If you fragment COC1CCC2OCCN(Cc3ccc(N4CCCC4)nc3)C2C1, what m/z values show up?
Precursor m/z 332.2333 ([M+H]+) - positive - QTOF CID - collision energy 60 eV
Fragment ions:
#1 92.0495 → 106 <C6H6N+>
#2 94.0654 → 143 <C6H8N+>
#3 106.0654 → 105 <C7H8N+>
#4 107.0611 → 274 <C6H7N2+>
#5 121.0764 → 192 <C7H9N2+>
#6 133.0764 → 233 <C8H9N2+>
#7 134.0968 → 264 <C9H12N+>
#8 147.0923 → 243 <C9H11N2+>
#9 149.1078 → 341 <C9H13N2+>
#10 161.1082 → 225 <C10H13N2+>
#11 162.1154 → 189 <C10H14N2+>
#12 163.1239 → 999 <C10H15N2+>
